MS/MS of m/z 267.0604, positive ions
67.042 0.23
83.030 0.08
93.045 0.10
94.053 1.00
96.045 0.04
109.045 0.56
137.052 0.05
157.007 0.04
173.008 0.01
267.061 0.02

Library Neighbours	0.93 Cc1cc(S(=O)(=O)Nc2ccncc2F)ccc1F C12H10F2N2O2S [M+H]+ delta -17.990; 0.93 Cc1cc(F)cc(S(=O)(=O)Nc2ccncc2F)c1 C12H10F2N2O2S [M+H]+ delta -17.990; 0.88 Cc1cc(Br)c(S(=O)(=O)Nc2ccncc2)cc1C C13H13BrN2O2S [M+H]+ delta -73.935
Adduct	[M+H]+
Neutral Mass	266.0525
Candidate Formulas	C7H14F4N2S2 (-1.2 ppm), C12H11FN2O2S (+2.2 ppm), C5H14ClF2N4O2P (+7.6 ppm); 38 CHNOPSFCl formulas within 10 ppm
Formula	C12H11FN2O2S
Name	4-fluoro-3-methyl-N-(pyridin-4-yl)benzene-1-sulfonamide
Smiles	Cc1cc(S(=O)(=O)Nc2ccncc2)ccc1F
Instrument	Bruker timsTOF Pro 2
Collision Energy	40 eV
Ccs	162.2
